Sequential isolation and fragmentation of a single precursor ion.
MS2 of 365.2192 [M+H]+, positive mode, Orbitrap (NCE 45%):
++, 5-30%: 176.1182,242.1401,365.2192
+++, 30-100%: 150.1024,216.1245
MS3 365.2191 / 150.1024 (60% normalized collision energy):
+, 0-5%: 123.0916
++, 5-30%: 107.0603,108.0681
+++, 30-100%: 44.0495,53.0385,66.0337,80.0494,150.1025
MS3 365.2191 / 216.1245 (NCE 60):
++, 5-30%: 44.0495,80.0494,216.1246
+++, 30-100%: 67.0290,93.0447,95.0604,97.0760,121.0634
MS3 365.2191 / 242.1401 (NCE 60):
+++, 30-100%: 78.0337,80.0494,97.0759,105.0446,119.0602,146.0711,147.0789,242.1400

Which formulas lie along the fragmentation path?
C19H25N8+, minus C11H13N5 gives C8H12N3+
C19H25N8+, minus C8H11N3 gives C11H14N5+
C19H25N8+, minus C6H9N3 gives C13H16N5+
What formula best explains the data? C19H24N8. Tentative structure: Cc1cc(C)n(-c2cc(N3CCN(c4ncnc(C)c4C)CC3)ncn2)n1.
